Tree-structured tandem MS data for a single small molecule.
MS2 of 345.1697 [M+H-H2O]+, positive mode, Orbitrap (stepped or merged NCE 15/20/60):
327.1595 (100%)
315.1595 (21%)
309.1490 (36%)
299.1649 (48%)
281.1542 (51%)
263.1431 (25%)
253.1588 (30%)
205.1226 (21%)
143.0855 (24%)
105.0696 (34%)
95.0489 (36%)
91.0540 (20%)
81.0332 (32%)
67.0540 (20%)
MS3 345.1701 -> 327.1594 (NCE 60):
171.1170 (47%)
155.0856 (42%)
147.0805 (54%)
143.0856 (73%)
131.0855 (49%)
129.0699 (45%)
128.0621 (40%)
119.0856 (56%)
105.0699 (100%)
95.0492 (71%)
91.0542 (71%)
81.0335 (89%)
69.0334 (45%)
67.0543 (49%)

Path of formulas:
C20H25O5+ -(H2O)-> C20H23O4+
1. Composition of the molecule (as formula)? C20H26O6
2. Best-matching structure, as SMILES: CC1CC(O)C2(CO)C(CO)=CCCC2C12CC(c1ccoc1)OC2=O
3. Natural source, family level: Lamiaceae
